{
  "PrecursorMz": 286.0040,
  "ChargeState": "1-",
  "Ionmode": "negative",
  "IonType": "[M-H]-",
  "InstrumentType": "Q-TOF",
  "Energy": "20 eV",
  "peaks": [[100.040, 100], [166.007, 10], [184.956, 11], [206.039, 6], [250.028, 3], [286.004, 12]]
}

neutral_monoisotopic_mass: 287.0116. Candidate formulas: C12H11Cl2NO3 (-1.1 ppm), C7H8ClF2N3O5 (-2.7 ppm), C11H3ClFN7 (-3.4 ppm), C9H10ClF3NO2P (+8.0 ppm); 50 CHNOPSFCl formulas within 10 ppm. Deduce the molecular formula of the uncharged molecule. C12H11Cl2NO3. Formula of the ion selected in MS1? C12H10Cl2NO3-. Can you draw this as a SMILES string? O=C(O)C1(NC(=O)Cc2c(Cl)cccc2Cl)CC1.
